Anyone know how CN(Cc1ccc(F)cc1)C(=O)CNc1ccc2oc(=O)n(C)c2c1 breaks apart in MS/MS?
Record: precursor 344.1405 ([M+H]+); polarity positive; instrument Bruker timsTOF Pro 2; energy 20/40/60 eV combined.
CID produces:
peaks = [(83.0306, 3), (92.0507, 4), (109.0459, 66), (120.0456, 9), (140.0879, 10), (149.0486, 20), (177.0669, 100), (235.0957, 9), (285.1048, 8), (344.1418, 11)]
